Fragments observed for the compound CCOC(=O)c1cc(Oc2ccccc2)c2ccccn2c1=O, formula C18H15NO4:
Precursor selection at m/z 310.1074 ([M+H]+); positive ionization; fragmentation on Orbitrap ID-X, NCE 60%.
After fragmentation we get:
96.044: 82
124.039: 26
180.081: 70
182.060: 43
207.068: 8 "C14H9NO+"
208.076: 100 "C14H10NO+"
236.071: 9 "C15H10NO2+"
264.066: 55 "C16H10NO3+"
